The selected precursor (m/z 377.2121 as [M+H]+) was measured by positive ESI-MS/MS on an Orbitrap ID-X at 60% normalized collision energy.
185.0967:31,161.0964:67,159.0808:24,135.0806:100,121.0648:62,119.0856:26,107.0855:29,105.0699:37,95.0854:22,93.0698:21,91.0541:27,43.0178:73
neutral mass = 376.2050
formula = C22H29FO4
precursor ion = C22H30FO4+
fragments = 185.0967 C10H14FO2+, 161.0964 C11H13O+, 135.0806 C9H11O+, 121.0648 C8H9O+, 107.0855 C8H11+, 105.0699 C8H9+, 91.0541 C7H7+, 43.0178 C2H3O+
smiles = CC(=O)C1(O)CCC2C3CC(C)C4=CC(=O)C=CC4(C)C3(F)C(O)CC21C
name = fluorometholone
